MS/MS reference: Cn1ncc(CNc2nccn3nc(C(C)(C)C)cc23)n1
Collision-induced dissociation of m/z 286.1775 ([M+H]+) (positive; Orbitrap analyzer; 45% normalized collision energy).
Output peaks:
69.0446=0.08
96.0555=1.00 C4H6N3+
114.0661=0.05
203.1293=0.05 C11H15N4+
